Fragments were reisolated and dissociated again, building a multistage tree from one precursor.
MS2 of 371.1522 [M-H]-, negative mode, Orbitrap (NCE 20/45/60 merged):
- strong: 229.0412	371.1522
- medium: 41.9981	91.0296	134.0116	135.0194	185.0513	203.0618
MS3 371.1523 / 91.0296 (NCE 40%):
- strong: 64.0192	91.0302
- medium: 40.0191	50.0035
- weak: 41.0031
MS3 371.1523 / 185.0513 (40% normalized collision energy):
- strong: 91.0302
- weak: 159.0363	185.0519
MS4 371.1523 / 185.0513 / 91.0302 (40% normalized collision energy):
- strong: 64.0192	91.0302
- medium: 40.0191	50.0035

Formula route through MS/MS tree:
C19H20FN4O3-, minus C14H17FN2O3 gives C5H3N2-
C19H20FN4O3-, minus C8H14N2O3 gives C11H6FN2-, minus C6H3F gives C5H3N2-
FORMULA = C19H21FN4O3
SMILES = O=C(Nc1ccc(Oc2ccc(F)cc2)nc1)N1CCN2CCOCC2C1
